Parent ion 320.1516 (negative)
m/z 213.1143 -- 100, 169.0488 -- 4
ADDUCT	[M-H]-
FORMULA	C18H19N5O
FRAGMENTS	213.1143 C12H13N4-
SMILES	Cc1[nH]ccc1C(=O)N1CCCC1c1nc(-c2ccccc2)n[nH]1
INSTRUMENT	Bruker timsTOF Pro 2
COLLISION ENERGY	40 eV
CCS	200.7
